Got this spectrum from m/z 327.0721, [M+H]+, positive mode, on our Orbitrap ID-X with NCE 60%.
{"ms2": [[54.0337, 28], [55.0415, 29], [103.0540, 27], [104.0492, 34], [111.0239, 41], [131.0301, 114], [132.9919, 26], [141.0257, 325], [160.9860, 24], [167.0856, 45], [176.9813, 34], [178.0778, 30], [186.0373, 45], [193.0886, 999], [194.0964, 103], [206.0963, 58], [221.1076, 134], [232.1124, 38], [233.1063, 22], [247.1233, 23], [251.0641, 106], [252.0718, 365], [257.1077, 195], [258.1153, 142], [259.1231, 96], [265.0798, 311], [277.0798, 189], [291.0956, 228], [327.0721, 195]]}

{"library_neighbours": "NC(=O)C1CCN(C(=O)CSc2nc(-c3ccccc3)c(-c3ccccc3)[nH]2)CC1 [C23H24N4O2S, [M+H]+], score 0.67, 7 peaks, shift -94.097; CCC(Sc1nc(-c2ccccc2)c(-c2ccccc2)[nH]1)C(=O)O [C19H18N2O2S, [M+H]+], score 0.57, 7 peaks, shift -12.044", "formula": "C18H15ClN2S", "precursor_ion": "C18H16ClN2S+", "neutral_losses": "ClH (hydrogen chloride) to 291.0956", "smiles": "c1cccc(-c2c(-c3ccccc3)nc3n2CC(Cl)CS3)c1"}
